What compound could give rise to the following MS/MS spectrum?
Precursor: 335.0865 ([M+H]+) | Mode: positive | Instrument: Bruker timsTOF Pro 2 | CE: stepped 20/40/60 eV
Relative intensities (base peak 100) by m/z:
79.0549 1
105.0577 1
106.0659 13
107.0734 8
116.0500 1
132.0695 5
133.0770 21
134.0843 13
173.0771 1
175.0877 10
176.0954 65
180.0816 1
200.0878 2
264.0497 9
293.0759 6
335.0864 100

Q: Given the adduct [M+H]+, what is the neutral mass? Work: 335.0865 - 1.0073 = 334.0792 Da.
Accurate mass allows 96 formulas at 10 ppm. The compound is C16H15FN2O3S (+1.4 ppm, 10 rings plus double bonds).
Candidate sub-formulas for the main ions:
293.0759 C14H14FN2O2S+, loss of ketene (C2H2O)
264.0497 C13H11FNO2S+, loss of C3H5NO
134.0843 C8H10N2+, loss of C8H6FO3S
107.0734 C7H9N+, loss of C9H7FNO3S
Portions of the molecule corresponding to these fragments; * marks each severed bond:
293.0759 *N1Cc2ccc(NS(=O)(=O)c3ccccc3F)cc2C1
134.0843 *Nc1ccc2c(c1)CN(*)C2
Best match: N-(2-acetyl-2,3-dihydro-1H-isoindol-5-yl)-2-fluorobenzene-1-sulfonamide (C16H15FN2O3S), SMILES Fc1ccccc1S(=O)(=O)Nc1ccc2c(c1)CN(C(C)=O)C2
